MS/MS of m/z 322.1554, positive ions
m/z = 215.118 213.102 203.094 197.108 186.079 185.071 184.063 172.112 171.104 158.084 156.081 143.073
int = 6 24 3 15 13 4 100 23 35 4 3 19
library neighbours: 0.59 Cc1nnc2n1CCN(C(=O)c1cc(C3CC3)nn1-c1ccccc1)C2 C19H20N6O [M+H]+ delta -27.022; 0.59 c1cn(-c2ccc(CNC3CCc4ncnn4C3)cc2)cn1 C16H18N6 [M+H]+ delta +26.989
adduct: [M+H]+
formula: C19H19N3O2
precursor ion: C19H20N3O2+
smiles: CCCc1cc(C(=O)NN=Cc2ccc(C)o2)c2ccccc2n1
name: N'-[(5-methyl-2-furyl)methylene]-2-propyl-4-quinolinecarbohydrazide
instrument: Orbitrap ID-X
collision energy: NCE 60%
